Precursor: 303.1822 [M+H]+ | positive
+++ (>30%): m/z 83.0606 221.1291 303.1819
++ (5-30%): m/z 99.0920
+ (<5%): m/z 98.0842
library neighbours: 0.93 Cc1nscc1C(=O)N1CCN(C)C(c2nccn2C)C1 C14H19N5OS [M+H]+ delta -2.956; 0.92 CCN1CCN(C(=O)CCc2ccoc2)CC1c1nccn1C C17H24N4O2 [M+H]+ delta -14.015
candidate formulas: C16H22N4O2 (+2.1 ppm), C11H23ClN8 (+5.0 ppm), C11H22F4N4O (+6.5 ppm); 16 CHNOPSFCl formulas within 10 ppm
formula: C16H22N4O2
fragments: 221.1291 C12H17N2O2+, 99.0920 C5H11N2+, 83.0606 C4H7N2+
smiles: CN1CCN(C(=O)CCc2ccoc2)CC1c1nccn1C
instrument: Bruker timsTOF Pro 2
collision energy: 20 eV
ccs: 162.6
